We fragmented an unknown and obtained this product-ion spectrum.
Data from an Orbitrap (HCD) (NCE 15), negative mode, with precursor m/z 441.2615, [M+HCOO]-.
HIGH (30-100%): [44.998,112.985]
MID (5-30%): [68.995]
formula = C22H32N6O
smiles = CCNc1cc(N2CCCC(CCC(=O)N(C)CCc3ccccn3)C2)ncn1
name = 3-{1-[6-(ETHYLAMINO)PYRIMIDIN-4-YL]PIPERIDIN-3-YL}-N-METHYL-N-[2-(PYRIDIN-2-YL)ETHYL]PROPANAMIDE
